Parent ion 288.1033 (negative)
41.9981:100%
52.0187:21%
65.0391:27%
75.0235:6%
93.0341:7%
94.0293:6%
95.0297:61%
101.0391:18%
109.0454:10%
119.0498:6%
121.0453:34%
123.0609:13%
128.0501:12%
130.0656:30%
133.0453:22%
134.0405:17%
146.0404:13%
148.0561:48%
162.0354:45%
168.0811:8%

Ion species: [M-H]-. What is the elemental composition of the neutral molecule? C16H16FNO3. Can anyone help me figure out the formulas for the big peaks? 148.0561 C9H7FN-, 95.0297 C6H4F-, 41.9981 CNO-. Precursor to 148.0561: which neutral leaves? C7H8O3. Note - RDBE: 9. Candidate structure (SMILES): O=C(O)c1ccc(F)c2c1CN(C(=O)C1CC=CC1)CC2. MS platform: Orbitrap ID-X. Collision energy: 60% (normalized).
